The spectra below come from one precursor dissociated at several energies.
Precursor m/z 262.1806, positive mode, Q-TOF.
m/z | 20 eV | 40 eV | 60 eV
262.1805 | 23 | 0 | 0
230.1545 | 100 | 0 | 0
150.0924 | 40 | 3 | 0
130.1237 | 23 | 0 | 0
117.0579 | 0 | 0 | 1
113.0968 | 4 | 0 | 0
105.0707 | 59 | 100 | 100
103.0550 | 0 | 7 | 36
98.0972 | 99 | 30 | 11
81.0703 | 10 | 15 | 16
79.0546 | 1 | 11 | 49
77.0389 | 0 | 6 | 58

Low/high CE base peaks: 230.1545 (C15H20NO+) / 105.0707 (C8H9+).
Question: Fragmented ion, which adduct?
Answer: [M+H]+
Question: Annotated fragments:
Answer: 230.1545 C15H20NO+, 150.0924 C9H12NO+, 130.1237 C7H16NO+, 105.0707 C8H9+, 103.0550 C8H7+, 98.0972 C6H12N+, 81.0703 C6H9+, 79.0546 C6H7+
Question: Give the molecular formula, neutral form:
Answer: C16H23NO2
Question: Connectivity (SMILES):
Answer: COC1CCCCC1NC(=O)C(C)c1ccccc1
